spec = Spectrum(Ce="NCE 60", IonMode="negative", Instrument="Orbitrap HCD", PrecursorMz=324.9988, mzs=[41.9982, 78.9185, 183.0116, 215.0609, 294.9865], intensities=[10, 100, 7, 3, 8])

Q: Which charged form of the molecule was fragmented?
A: [M-H]-
Q: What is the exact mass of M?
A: 326.0055
Q: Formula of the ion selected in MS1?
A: C16H10BrN2O-
Q: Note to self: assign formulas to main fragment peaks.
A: 294.9865 C15H8BrN2-; 78.9185 Br-; 41.9982 CNO-
Q: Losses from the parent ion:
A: CH2O (formaldehyde) to 294.9865
Q: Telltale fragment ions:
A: 78.9185 = bromide; 41.9982 = cyanate
Q: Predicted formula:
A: C16H11BrN2O
Q: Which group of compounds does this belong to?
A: Organoheterocyclic compounds / Benzazepines
Q: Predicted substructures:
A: lactam; benzene ring; indole; aryl bromide
Q: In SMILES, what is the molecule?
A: O=C1Cc2c([nH]c3ccc(Br)cc23)-c2ccccc2N1
Q: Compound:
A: kenpaullone
